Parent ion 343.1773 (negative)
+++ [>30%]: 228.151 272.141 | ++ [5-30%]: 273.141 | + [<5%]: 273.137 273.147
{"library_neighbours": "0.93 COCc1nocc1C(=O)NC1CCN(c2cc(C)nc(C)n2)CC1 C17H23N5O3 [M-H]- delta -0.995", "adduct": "[M-H]-", "candidate_formulas": "C18H24N4O3 (-0.8 ppm), C13H30FN2O5P (-8.9 ppm), C14H30ClFN2O4 (-9.4 ppm); 44 CHNOPSFCl formulas within 10 ppm", "formula": "C18H24N4O3", "precursor_ion": "C18H23N4O3-", "fragments": "273.137 C14H17N4O2-", "smiles": "COCc1nocc1C(=O)NC1CCN(C(C)c2ccncc2)CC1", "instrument": "Bruker timsTOF Pro 2", "collision_energy": "20 eV", "ccs": "189.5"}
